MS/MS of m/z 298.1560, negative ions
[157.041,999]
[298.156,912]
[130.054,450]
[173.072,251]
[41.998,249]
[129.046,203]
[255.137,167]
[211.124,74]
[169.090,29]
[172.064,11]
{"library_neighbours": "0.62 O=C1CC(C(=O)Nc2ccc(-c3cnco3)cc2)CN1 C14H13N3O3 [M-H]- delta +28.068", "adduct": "[M-H]-", "neutral_mass": "299.1634", "candidate_formulas": "C17H21N3O2 (-0.3 ppm), C12H22ClN7 (+2.5 ppm), C11H27Cl2N5 (-3.6 ppm), C10H18FN9O (+4.8 ppm); 12 CHNOPSFCl formulas within 5 ppm", "formula": "C17H21N3O2", "precursor_ion": "C17H20N3O2-", "fragments": "173.072 C10H9N2O-, 157.041 C9H5N2O-, 130.054 C8H6N2-", "smiles": "Cc1ncc(-c2ccc(NC(=O)CCC3CCNC3)cc2)o1", "instrument": "Orbitrap ID-X, MSn scans merged into one pseudo-MS2", "collision_energy": "NCE 20/40/45/60 merged"}
